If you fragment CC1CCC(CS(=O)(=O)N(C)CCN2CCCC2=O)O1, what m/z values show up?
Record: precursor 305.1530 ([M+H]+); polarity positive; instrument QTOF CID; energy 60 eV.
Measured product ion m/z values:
112.0759; 100
125.1076; 37
69.0337; 29
84.0809; 27
79.0543; 13
81.0701; 12
82.0655; 7
77.0386; 4
85.0648; 4
67.0546; 3
69.0699; 2
